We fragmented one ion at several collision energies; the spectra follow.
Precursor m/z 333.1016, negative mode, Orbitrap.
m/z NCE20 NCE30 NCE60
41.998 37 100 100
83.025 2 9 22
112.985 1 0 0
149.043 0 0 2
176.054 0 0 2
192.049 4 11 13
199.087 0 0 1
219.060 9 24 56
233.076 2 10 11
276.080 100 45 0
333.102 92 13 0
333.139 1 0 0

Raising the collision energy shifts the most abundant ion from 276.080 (C13H14N3O2S-) to 41.998 (CNO-).
Ionization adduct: [M-H]-
Interpreted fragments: 276.080 C13H14N3O2S-, 233.076 C12H13N2OS-, 219.060 C11H11N2OS-, 83.025 C3H3N2O-, 41.998 CNO-
MolecularFormula: C15H18N4O3S
Enter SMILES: C(=O)(NC)NC(=O)Cn1cnc2sc3c(c2c1=O)CCCCC3
